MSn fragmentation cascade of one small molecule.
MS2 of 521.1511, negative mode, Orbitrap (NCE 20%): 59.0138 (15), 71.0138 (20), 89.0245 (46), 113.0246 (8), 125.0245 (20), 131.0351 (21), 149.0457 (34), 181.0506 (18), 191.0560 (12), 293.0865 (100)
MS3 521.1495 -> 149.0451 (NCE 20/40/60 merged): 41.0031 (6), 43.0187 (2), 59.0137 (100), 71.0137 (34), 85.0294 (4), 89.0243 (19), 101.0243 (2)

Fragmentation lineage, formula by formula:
C21H29O15- -(C16H20O10)-> C5H9O5-
1. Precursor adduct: [M+HCOO]-
2. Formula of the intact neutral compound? C20H28O13
3. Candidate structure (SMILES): COC(=O)c1ccc(OC)cc1OC1OC(COC2OCC(O)C(O)C2O)C(O)C(O)C1O
4. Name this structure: Primeverin
